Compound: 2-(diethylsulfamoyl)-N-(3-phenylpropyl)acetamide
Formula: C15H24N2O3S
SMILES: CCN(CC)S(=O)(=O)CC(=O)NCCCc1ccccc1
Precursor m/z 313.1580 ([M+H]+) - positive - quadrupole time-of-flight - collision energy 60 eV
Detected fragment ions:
131.0857  3
117.0704  20 (C9H9+)
115.0549  15 (C9H7+)
106.0668  15 (C4H12NS+)
105.0704  33 (C8H9+)
103.0549  8 (C8H7+)
91.0549  100 (C7H7+)
86.0971  4
79.0550  7 (C6H7+)
77.0393  9 (C6H5+)
74.0970  10 (C4H12N+)
72.0815  2 (C4H10N+)
